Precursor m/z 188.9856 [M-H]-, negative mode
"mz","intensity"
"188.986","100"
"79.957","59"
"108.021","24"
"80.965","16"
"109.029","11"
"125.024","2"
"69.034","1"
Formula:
C6H6O5S
Name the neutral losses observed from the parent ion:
O3S (sulfur trioxide) to 109.029
Double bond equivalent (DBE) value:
4
Record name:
2,5-Dihydroxybenzenesulfonic Acid
SMILES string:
O=S(=O)(O)c1cc(O)ccc1O
MS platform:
Orbitrap ID-X, MSn scans merged into one pseudo-MS2
CE:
stepped or merged NCE 20/40/45/60
